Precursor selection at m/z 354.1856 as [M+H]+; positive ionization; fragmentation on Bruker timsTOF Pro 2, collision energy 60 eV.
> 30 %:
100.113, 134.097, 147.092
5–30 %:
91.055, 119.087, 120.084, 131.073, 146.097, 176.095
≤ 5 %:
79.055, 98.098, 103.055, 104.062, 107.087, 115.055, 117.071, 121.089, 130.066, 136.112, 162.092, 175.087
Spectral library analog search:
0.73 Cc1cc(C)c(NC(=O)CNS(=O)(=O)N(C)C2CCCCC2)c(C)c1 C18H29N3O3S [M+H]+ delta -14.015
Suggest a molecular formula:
C17H27N3O3S
Annotated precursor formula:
C17H28N3O3S+
MS2 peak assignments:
176.095 C10H12N2O+, 147.092 C9H11N2+, 146.097 C10H12N+, 134.097 C9H12N+, 131.073 C9H9N+, 120.084 C5H14NS+, 119.087 C9H11+, 100.113 C6H14N+
Canonical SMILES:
Cc1cc(C)c(NC(=O)CNS(=O)(=O)N2CCC(C)CC2)c(C)c1
